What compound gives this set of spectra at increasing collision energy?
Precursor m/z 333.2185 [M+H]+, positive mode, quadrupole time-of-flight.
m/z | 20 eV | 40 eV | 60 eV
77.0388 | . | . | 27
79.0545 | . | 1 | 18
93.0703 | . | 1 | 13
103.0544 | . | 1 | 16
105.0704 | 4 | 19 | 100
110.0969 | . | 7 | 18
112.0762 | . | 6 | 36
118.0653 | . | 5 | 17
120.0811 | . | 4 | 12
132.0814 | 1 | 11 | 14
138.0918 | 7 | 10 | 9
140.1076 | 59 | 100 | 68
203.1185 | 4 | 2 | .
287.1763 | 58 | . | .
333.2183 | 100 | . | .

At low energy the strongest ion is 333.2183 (C19H29N2O3+), but at high energy 105.0704 (C8H9+) outgrows it.
- Peak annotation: 287.1763 C17H23N2O2+, 140.1076 C8H14NO+, 132.0814 C9H10N+, 120.0811 C8H10N+, 118.0653 C8H8N+, 112.0762 C6H10NO+, 110.0969 C7H12N+, 105.0704 C8H9+
- Neutral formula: C19H28N2O3
- Inferred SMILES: CCOCc1ccccc1CNC(=O)CN1CCOC2(CCC2)C1
